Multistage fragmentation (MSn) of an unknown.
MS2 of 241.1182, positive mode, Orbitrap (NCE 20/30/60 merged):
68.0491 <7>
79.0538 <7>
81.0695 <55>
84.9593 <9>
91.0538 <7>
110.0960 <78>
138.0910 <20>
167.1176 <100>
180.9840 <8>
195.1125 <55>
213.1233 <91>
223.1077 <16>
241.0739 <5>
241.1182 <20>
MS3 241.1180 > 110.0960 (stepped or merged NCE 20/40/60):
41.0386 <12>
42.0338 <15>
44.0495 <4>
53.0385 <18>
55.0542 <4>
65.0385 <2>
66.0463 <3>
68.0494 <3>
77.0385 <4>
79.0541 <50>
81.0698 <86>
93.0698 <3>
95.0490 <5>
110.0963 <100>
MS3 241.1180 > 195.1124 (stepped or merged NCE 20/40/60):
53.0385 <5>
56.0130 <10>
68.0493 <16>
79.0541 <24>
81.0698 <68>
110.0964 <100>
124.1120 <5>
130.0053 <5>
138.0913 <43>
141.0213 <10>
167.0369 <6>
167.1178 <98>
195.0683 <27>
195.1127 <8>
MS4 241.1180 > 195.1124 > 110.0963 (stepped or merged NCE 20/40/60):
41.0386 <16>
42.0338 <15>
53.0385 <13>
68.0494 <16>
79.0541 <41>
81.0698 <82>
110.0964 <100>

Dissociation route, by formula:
C11H17N2O4+ -(C4H5NO4)-> C7H12N+
C11H17N2O4+ -(CH2O2)-> C10H15N2O2+ -(C3H3NO2)-> C7H12N+
- Give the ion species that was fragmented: [M+H]+
- Neutral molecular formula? C11H16N2O4
- Assigned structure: CN1C(=O)N(CC(=O)O)C(=O)C12CCCCC2
